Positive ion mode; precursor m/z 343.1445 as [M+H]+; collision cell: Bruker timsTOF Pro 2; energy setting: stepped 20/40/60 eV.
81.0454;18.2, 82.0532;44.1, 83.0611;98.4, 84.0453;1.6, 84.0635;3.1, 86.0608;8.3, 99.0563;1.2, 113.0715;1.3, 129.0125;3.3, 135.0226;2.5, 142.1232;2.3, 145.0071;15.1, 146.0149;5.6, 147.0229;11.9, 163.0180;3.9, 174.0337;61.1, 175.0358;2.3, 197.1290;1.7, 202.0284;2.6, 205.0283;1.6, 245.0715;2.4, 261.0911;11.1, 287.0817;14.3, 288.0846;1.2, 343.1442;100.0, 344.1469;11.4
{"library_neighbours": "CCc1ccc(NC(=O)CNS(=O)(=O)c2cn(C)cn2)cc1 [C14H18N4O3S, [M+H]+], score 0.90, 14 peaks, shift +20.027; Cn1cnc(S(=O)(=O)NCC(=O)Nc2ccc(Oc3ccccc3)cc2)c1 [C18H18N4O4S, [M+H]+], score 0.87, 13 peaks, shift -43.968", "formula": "C14H22N4O4S", "smiles": "Cn1cnc(S(=O)(=O)NCC(=O)N2CCOCC2CC2CC2)c1"}
